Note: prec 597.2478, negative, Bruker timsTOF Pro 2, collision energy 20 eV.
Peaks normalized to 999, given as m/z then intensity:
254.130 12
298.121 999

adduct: [2M-H]-
formula: C16H17N3O3
fragments: 298.121 C16H16N3O3-
rdbe: 10
smiles: Cc1ccc(NC(=O)c2c(C3CC3)cnn2C)cc1C(=O)O
